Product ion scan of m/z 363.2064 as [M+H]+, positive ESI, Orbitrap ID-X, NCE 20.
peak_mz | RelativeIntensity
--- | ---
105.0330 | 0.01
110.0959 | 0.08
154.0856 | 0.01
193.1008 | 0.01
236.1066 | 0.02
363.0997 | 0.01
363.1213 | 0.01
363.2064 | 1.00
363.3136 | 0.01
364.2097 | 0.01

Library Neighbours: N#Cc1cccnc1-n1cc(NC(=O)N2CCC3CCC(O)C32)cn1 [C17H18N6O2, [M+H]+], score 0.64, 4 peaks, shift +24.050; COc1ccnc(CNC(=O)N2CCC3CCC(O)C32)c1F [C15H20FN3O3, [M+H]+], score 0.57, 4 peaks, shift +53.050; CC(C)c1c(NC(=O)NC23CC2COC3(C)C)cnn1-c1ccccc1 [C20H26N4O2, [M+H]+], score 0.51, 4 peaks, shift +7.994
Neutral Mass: 362.1994
Candidate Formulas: C15H27F5N2O2 (-0.4 ppm), C23H26N2O2 (-0.8 ppm), C16H26N8S (-2.7 ppm), C12H29ClF2N6O2 (-4.8 ppm); 21 CHNOPSFCl formulas within 5 ppm
Formula: C23H26N2O2
Fragments: 110.0959 C7H12N+
Smiles: O=C(OC1CN2CCC1CC2)N1CCc2ccccc2C1c1ccccc1
Name: Solifenacin
